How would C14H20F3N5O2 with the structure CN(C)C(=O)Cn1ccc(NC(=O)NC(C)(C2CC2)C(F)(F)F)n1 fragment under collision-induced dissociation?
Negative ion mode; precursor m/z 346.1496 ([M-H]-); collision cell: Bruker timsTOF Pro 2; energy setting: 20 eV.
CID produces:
346.1450	56
167.0942	999
139.0884	192
122.0363	120
94.0408	54
94.0341	25
94.0304	109
81.0338	91
CCS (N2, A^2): 182.4
